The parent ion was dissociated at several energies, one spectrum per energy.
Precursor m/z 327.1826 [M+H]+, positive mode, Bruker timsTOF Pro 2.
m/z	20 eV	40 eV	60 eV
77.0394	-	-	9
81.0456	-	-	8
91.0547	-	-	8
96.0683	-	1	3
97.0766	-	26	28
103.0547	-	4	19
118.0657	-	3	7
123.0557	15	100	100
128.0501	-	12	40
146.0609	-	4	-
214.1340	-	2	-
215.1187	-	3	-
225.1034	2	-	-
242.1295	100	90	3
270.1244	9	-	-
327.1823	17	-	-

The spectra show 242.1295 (C14H16N3O+) as the strongest signal at low energy, with 123.0557 (C6H7N2O+) taking its place at high energy.
Question: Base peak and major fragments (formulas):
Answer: 242.1295 C14H16N3O+, 128.0501 C9H6N+, 123.0557 C6H7N2O+, 103.0547 C8H7+, 97.0766 C5H9N2+
Question: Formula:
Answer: C18H22N4O2
Question: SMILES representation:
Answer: Cc1cc(C(=O)NC(Cc2ccccc2)C(=O)NC2CC2)n(C)n1
